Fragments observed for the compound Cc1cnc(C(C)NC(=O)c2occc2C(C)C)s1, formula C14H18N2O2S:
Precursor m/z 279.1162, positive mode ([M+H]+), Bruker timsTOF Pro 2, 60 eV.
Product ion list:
70.996=4
73.011=100
77.039=10 <C6H5+>
79.055=11 <C6H7+>
81.034=3
81.070=5 <C6H9+>
91.055=15 <C7H7+>
100.022=8 <C4H6NS+>
109.029=22
109.065=3 <C7H9O+>
126.038=86 <C6H8NS+>
137.060=3 <C8H9O2+>
CCS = 167.3
